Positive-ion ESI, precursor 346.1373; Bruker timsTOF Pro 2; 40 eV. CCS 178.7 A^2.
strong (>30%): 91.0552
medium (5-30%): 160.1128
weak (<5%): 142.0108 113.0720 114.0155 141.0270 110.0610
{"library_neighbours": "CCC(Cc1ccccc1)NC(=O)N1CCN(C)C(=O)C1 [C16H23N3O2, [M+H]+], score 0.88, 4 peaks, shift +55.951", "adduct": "[M+H]+", "formula": "C18H17F2N3O2", "smiles": "O=C(NC1CCCN(Cc2ccccc2)C1=O)c1ncc(F)cc1F"}
